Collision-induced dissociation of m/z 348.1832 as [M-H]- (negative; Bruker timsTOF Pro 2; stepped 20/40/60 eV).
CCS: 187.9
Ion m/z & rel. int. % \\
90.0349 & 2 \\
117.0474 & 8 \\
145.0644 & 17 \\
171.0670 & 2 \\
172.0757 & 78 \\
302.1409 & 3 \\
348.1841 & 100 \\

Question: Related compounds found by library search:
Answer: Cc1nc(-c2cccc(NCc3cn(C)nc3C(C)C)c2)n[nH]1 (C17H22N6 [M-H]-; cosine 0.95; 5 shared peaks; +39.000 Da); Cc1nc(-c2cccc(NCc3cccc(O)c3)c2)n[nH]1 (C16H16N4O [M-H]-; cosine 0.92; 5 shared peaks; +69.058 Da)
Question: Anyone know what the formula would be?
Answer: C20H23N5O
Question: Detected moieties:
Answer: aniline nitrogen; benzene ring; morpholine
Question: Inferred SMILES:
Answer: c1(C)nc(-c2cccc(NCc3ccccc3N3CCOCC3)c2)n[nH]1
